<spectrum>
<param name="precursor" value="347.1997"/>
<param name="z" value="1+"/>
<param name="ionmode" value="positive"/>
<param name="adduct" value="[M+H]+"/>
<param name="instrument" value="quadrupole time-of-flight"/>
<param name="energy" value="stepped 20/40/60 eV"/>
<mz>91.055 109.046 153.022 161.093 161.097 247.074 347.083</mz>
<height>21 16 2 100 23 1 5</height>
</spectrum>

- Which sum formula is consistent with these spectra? C17H23FN6O
- Identify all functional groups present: tertiary amine; urea; benzene ring; piperazine; aryl fluoride
- Translate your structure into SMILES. CC(NC(=O)N1CCN(Cc2cccc(F)c2)CC1)c1ncnn1C
